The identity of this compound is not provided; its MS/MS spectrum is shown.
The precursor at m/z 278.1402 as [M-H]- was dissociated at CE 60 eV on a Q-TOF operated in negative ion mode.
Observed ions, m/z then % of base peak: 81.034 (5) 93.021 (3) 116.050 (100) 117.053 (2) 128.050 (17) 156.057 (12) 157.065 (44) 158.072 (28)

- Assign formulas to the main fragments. 158.072 C9H8N3-, 157.065 C9H7N3-, 156.057 C9H6N3-, 116.050 C8H6N-, 81.034 C3H3N3-
- What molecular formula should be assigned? C16H17N5
- Which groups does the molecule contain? secondary amine, benzene ring, pyridine
- Proposed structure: c1ccccc1C(NCc1cccnc1C)c1nnc[nH]1
